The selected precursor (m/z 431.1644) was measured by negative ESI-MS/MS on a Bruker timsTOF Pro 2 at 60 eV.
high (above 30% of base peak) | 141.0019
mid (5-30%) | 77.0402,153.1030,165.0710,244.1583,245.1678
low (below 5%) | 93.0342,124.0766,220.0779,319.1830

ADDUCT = [M+HCOO]-
NEUTRAL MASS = 386.1664
PRECURSOR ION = C22H27N2O5S-
FRAGMENTS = 153.1030 C8H13N2O-, 141.0019 C6H5O2S-, 77.0402 C6H5-
FORMULA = C21H26N2O3S
RDBE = 10
SMILES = CC1CCCN(C(=O)c2cccc(CS(=O)(=O)c3ccccc3)c2)C1CN
